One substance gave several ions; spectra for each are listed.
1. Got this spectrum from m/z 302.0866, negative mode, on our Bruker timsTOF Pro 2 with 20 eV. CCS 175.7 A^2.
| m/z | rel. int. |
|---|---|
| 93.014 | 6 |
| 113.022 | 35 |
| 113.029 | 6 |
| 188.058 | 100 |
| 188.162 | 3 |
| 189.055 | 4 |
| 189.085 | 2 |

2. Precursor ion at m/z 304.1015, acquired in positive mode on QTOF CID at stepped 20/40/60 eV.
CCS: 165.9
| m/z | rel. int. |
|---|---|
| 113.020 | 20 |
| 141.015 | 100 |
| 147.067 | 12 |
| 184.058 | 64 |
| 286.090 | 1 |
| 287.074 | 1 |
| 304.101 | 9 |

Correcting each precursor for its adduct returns 303.0939 from 302.0866 as [M-H]-, 303.0942 from 304.1015 as [M+H]+.
Formula	C14H11F2N5O
Fragments	from the [M+H]+ precursor, 184.058 C9H8F2NO+, 141.015 C7H3F2O+, 113.020 C6H3F2+
Smiles	N(CCNC(=O)c1c(F)cccc1F)c1nccnc1C#N
Name	N-{2-[(3-cyanopyrazin-2-yl)amino]ethyl}-2,6-difluorobenzamide
